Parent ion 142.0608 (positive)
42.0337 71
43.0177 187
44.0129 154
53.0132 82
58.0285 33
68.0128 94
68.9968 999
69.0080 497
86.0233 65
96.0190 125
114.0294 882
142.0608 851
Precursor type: [M+H]+. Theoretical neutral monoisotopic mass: 141.0538. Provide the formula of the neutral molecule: C5H7N3O2. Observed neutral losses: C2H4 (ethylene) to 114.0294. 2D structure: CCn1nncc1C(=O)O. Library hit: 1-ETHYL-1H-1,2,3-TRIAZOLE-5-CARBOXYLIC ACID. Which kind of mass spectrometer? Orbitrap ID-X, MSn scans merged into one pseudo-MS2. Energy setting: stepped or merged NCE 20/30/40/60.
